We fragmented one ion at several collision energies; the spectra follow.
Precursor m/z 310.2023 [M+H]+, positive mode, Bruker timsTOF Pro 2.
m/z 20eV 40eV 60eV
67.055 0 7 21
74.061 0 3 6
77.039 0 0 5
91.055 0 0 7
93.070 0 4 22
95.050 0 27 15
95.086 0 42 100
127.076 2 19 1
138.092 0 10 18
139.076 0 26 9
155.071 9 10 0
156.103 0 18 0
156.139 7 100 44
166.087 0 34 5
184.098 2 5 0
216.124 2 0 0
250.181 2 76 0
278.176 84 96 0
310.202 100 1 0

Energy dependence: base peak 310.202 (C17H28NO4+) at low CE -> 95.086 (C7H11+) at high CE.
FORMULA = C17H27NO4
SMILES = COC(=O)C1CCC(C(=O)N2CCOC3(CCCCC3)C2)C1
